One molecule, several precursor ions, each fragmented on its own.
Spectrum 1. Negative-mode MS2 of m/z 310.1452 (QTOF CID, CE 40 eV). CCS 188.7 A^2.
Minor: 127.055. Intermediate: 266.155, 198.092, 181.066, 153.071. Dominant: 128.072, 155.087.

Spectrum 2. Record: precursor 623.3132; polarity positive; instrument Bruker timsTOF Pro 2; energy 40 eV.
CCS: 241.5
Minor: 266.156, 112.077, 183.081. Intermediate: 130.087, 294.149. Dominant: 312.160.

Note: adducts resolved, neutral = 311.1525 from 310.1452 as [M-H]-, 311.1530 from 623.3132 as [2M+H]+.
{"formula": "C19H21NO3", "fragments": "from the [M-H]- precursor, 266.155 C18H20NO-; 198.092 C13H12NO-; 181.066 C13H9O-; 155.087 C12H11-; 128.072 C6H10NO2-", "smiles": "O=C(O)C1CCCN(C(=O)CCc2ccc3ccccc3c2)C1"}
